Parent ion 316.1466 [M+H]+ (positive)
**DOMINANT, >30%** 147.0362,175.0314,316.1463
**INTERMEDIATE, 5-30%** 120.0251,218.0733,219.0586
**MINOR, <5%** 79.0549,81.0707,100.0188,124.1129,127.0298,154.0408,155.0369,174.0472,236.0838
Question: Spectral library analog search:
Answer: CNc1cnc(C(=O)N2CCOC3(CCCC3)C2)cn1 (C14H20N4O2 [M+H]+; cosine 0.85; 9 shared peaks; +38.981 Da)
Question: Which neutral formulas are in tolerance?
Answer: C14H19F2N3O3 (-0.4 ppm), C19H22ClNO (+1.1 ppm), C10H18FN9S (+1.1 ppm), C16H23ClFNO2 (-2.6 ppm), C17H18FN3O2 (+3.2 ppm); 36 CHNOPSFCl formulas within 10 ppm
Question: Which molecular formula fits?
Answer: C17H18FN3O2
Question: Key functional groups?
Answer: amide; benzene ring; morpholine; aryl fluoride
Question: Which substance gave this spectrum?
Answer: 4-(7-fluoroquinoxaline-6-carbonyl)-octahydro-2H-1,4-benzoxazine
Question: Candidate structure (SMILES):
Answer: O=C(c1cc2nccnc2cc1F)N1CCOC2CCCCC21
Question: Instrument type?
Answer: Bruker timsTOF Pro 2
Question: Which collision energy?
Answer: stepped 20/40/60 eV
Question: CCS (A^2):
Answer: 171.5
